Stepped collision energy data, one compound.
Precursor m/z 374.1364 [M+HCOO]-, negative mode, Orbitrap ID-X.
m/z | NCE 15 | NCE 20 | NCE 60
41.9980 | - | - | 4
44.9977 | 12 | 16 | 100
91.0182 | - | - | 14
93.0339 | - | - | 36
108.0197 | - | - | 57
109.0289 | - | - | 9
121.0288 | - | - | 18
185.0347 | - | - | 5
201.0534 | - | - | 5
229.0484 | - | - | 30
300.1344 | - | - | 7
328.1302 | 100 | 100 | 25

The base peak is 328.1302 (C17H18N3O4-) when the collision energy is low and 44.9977 (CHO2-) when it is high.
FORMULA: C17H19N3O4
SMILES: O=C(Nc1cnn(CC2CCOCC2)c1)c1ccc2c(c1)OCO2
